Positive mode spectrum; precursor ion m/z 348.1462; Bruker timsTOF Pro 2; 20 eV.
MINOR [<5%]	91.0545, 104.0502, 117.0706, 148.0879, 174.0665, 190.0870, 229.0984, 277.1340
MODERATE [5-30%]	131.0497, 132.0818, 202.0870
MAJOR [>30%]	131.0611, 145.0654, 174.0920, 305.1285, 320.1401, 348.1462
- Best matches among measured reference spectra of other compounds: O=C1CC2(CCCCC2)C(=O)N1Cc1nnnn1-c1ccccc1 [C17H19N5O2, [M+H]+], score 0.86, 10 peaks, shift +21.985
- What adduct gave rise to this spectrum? [M+H]+
- Calc. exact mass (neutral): 347.1382
- Candidate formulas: C19H17N5O2 (+2.0 ppm), C10H20F3N5O5 (-7.9 ppm), C16H18F5N3 (-9.1 ppm); 64 CHNOPSFCl formulas within 10 ppm
- Based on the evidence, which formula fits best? C19H17N5O2
- Connectivity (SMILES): c1cccc(-n2nnnc2CN2C(=O)CC(C)(c3ccccc3)C2=O)c1
